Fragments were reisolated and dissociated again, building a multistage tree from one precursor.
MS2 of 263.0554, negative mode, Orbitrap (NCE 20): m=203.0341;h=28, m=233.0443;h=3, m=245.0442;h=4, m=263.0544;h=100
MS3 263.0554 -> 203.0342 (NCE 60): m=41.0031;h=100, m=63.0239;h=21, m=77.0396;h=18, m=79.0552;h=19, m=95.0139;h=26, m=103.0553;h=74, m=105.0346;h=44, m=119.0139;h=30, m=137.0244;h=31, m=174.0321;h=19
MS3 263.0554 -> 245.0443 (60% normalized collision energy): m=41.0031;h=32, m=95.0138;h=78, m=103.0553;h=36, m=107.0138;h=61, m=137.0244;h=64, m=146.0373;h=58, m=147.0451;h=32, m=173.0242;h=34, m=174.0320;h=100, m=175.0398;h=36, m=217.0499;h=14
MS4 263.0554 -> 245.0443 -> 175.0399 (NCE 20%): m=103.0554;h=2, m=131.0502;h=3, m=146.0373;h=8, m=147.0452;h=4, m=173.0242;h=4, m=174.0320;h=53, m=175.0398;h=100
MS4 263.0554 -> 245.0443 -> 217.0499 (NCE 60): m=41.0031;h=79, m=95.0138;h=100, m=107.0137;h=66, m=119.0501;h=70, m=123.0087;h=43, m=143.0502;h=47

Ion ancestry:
C13H11O6- -(C2H4O2)-> C11H7O4-
C13H11O6- -(H2O)-> C13H9O5- -(C3H2O2)-> C10H7O3-
C13H11O6- -(H2O)-> C13H9O5- -(CO)-> C12H9O4-
Ionization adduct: [M-H]-. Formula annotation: C13H12O6. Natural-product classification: Polyketides > Chromanes > Chromones. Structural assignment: CC1(O)Cc2oc3cc(O)c(O)cc3c(=O)c2CO1. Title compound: Penialidin F. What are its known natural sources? Penicillium simplicissimum, Penicillium janthinellum, Penicillium ianthinellum.
